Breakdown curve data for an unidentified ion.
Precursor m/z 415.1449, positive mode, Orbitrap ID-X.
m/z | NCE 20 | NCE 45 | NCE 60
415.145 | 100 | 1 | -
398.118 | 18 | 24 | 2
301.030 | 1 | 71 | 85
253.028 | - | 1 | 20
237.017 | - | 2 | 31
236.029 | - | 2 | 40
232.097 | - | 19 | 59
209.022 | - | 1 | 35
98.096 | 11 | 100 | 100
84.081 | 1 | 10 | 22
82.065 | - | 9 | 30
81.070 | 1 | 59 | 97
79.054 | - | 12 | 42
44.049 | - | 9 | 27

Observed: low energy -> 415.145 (C17H21F6N2O3+) base peak; high energy -> 98.096 (C6H12N+) base peak.
Precursor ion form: [M+H]+. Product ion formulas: 398.118 C17H18F6NO3+, 301.030 C11H7F6O3+, 253.028 C10H6F5O2+, 232.097 C13H14NO3+, 98.096 C6H12N+, 84.081 C5H10N+, 82.065 C5H8N+, 81.070 C6H9+. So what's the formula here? C17H20F6N2O3. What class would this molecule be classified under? Benzene and substituted derivatives / Benzoic acids and derivatives. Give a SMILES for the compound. O=C(NCC1CCCCN1)c1cc(OCC(F)(F)F)ccc1OCC(F)(F)F. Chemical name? flecainide.
